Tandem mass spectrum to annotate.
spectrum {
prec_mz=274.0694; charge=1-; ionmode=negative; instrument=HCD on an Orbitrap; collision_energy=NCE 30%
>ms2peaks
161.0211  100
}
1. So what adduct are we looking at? [M-H]-
2. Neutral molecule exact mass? 275.0769
3. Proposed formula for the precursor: C12H11F3NO3-
4. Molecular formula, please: C12H12F3NO3
5. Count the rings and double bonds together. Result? 6
6. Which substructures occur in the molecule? carboxylic acid; aniline nitrogen; benzene ring; morpholine; trifluoromethyl
7. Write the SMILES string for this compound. OC(=O)c1cc(C(F)(F)F)ccc1N1CCOCC1
